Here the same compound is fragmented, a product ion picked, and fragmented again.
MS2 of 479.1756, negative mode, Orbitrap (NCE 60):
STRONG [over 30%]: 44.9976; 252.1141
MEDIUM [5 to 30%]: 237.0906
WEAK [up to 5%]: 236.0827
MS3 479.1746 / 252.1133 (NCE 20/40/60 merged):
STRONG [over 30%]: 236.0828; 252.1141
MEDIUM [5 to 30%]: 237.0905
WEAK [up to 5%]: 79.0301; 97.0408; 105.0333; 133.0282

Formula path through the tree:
C25H27N4O4S-, minus C10H13NO3S gives C15H14N3O-
{"adduct": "[M+HCOO]-", "formula": "C24H26N4O2S", "smiles": "CC(C)c1ccc(-c2cc3c(=O)n(CCC(=O)NCCc4cccs4)ccn3n2)cc1"}
